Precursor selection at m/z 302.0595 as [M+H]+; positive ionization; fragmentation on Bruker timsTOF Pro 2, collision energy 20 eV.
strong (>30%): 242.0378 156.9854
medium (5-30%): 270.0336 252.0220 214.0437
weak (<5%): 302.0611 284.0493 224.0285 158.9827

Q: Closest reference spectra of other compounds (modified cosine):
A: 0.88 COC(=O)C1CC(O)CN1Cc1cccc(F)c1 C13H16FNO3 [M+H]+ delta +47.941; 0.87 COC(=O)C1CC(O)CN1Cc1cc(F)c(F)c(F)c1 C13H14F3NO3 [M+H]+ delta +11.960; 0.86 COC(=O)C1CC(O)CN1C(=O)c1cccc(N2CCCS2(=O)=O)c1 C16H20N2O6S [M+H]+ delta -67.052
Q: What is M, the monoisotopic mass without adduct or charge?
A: 301.0517
Q: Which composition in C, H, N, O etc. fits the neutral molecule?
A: C13H13ClFNO4
Q: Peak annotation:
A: 270.0336 C12H10ClFNO3+; 242.0378 C11H10ClFNO2+; 156.9854 C7H3ClFO+
Q: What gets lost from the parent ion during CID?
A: CH4O (methanol) to 270.0336
Q: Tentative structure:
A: COC(=O)C1(NC(=O)c2cccc(Cl)c2F)CC(O)C1
